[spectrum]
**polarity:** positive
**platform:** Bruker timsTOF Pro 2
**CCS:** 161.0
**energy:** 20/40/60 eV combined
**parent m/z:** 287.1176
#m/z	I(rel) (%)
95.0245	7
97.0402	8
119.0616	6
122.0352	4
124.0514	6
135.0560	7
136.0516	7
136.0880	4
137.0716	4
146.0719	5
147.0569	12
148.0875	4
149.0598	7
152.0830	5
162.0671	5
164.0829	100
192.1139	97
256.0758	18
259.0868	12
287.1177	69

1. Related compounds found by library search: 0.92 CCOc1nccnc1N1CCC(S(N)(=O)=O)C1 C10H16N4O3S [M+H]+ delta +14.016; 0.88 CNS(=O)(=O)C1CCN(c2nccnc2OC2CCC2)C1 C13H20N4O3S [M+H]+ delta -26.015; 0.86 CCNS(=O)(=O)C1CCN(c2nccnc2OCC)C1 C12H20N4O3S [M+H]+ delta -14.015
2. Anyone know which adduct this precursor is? [M+H]+
3. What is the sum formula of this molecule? C11H18N4O3S
4. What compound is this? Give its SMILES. CCOc1nccnc1N1CCC(S(=O)(=O)NC)C1
